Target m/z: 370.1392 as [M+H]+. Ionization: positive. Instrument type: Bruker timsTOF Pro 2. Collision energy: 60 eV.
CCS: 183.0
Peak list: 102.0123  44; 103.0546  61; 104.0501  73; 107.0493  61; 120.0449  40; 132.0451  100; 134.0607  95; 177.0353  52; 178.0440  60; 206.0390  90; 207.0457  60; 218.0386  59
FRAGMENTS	218.0386 C10H8N3OS+, 207.0457 C9H9N3OS+, 206.0390 C9H8N3OS+, 107.0493 C7H7O+, 103.0546 C8H7+
FORMULA	C20H20FN3OS
RDBE	12
GROUPS	methoxy; thioether; benzene ring; aryl fluoride
SMILES	c1cccc(-c2nnc(SC(C)c3ccc(F)cc3)n2CC=C)c1OC
